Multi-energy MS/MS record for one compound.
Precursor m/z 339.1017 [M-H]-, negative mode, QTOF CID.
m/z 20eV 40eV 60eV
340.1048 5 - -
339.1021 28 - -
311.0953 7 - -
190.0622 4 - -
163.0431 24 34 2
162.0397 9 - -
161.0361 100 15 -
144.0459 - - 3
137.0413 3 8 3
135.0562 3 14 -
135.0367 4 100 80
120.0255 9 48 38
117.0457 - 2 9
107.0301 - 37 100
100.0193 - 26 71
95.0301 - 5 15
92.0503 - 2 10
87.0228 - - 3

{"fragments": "163.0431 C7H4FN4-, 161.0361 C8H5N2O2-, 135.0562 C7H7N2O-, 100.0193 C7H2N-, 95.0301 C6H4F-", "formula": "C16H13FN6O2", "smiles": "c1ccc(-c2nnn(CC(=O)Nc3ccc(C(N)=O)cc3)n2)cc1F", "name": "4-{2-[5-(3-fluorophenyl)-2H-1,2,3,4-tetrazol-2-yl]acetamido}benzamide"}
